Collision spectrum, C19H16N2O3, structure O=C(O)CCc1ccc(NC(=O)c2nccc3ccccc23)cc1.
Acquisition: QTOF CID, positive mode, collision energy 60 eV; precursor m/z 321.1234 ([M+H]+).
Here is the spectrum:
strong (>30%): 128.050
medium (5-30%): 77.040 101.039
weak (<5%): 75.024
CCS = 175.8
